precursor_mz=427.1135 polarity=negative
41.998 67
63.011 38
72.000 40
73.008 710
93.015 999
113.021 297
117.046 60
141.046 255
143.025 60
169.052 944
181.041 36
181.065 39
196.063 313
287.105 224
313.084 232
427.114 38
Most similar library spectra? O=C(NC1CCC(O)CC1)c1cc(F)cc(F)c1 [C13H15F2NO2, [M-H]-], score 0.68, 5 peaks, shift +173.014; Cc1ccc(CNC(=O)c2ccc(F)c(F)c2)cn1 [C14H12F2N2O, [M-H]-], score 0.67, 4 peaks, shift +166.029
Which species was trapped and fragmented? [M-H]-
Uncharged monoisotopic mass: 428.1197
Formula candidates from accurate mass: C15H25ClN2O10 (+2.3 ppm), C23H14F2N6O (+2.5 ppm), C12H28ClF2N4O4PS (-4.1 ppm); 129 CHNOPSFCl formulas within 5 ppm
Write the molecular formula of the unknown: C23H14F2N6O
Assign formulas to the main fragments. 196.063 C10H6N5-, 93.015 C6H2F-, 73.008 C6H-
Are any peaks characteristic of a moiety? 41.998 = cyanate
Compound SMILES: O=C(Nc1cccc(-c2ccc3nnc(-c4ccncc4)n3n2)c1)c1c(F)cccc1F
Which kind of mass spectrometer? Orbitrap ID-X, MSn scans merged into one pseudo-MS2
Energy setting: stepped or merged NCE 20/30/40/60
